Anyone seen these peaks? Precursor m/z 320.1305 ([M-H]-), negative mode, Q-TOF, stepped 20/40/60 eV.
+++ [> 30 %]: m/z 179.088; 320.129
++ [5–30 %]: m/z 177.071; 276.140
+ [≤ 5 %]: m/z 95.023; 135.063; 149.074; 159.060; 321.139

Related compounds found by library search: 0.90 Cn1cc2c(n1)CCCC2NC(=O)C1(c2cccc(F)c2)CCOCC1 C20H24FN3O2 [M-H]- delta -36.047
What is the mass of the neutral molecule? 321.1376
Formula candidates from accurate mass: C17H20FNO4 (+0.4 ppm), C10H17F2N7O3 (+5.2 ppm), C7H19ClF3N9 (-8.2 ppm), C13H16FN7O2 (+8.8 ppm); 36 CHNOPSFCl formulas within 10 ppm
What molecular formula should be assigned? C17H20FNO4
State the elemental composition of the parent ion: C17H19FNO4-
Which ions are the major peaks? 276.140 C16H19FNO2-; 179.088 C11H12FO-
Structural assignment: O=C(O)C1CCN(C(=O)C2(c3cccc(F)c3)CCOCC2)C1
Structure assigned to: 1-[4-(3-fluorophenyl)oxane-4-carbonyl]pyrrolidine-3-carboxylic acid
